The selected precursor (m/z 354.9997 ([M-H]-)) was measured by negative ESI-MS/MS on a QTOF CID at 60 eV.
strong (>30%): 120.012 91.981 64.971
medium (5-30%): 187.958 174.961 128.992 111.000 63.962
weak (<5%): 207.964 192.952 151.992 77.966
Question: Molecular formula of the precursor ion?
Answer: C11H13ClFN2O4S2-
Question: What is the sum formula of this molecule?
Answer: C11H14ClFN2O4S2
Question: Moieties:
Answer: sulfonamide; benzene ring; aryl fluoride; aryl chloride
Question: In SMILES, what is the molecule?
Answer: O=S(=O)(NCCN1CCCS1(=O)=O)c1cccc(Cl)c1F
